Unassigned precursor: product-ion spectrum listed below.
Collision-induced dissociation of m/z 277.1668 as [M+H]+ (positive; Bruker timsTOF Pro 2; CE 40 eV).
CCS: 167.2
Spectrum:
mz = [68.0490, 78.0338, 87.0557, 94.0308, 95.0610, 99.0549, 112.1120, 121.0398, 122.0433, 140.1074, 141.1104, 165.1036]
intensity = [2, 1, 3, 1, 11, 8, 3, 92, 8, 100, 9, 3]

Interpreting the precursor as [M+H]+ gives M = 277.1668 - 1.0073, i.e. 276.1595 Da.
10 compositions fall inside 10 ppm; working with C14H20N4O2 (+3.3 ppm; RDBE 7).
Identify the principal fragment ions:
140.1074 C8H14NO+, loss of C6H7N3O
121.0398 C6H5N2O+, loss of C8H16N2O
112.1120 C7H14N+, loss of C7H7N3O2
99.0549 C4H7N2O+, loss of C10H14N2O
95.0610 C5H7N2+, loss of C9H14N2O2
Each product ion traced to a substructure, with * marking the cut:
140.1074 *CCN1CCCCCC1=O
121.0398 *C(=O)Nc1cccnc1
95.0610 *Nc1cccnc1
Formula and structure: C14H20N4O2; O=C(NCCN1CCCCCC1=O)Nc1cccnc1
